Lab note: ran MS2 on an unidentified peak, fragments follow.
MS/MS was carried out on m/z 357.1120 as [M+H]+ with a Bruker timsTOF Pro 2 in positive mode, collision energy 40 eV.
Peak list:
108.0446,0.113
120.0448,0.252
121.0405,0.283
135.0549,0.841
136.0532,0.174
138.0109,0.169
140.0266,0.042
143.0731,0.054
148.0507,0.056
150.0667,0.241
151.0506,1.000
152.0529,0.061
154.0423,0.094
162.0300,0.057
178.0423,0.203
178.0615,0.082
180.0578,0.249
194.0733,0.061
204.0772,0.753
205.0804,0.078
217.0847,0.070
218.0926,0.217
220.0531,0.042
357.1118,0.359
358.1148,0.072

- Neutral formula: C18H17ClN4O2
- Annotated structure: COc1cnccc1-c1noc(C2CCN(c3ccccc3Cl)C2)n1
